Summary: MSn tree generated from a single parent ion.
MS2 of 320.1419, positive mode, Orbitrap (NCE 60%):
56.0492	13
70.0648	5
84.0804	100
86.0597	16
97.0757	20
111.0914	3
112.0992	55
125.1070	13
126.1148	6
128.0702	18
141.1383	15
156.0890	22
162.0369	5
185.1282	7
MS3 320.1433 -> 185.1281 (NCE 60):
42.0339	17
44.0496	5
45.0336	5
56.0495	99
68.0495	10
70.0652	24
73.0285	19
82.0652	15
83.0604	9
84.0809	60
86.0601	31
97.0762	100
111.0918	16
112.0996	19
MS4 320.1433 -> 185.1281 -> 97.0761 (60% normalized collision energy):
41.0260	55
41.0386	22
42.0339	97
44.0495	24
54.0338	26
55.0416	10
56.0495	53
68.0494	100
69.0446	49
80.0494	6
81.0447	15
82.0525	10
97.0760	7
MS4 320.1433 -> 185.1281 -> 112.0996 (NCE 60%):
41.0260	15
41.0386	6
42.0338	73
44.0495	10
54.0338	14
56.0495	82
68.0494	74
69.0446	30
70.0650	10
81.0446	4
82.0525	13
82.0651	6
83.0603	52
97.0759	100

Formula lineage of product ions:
C16H22N3O2S+ -(C7H5NS)-> C9H17N2O2+ -(C4H8O2)-> C5H9N2+
C16H22N3O2S+ -(C7H5NS)-> C9H17N2O2+ -(C3H5O2)-> C6H12N2+
Adduct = [M+H]+
Formula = C16H21N3O2S
Smiles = CC(c1nc2ccccc2s1)N1CCN(CCC(=O)O)CC1
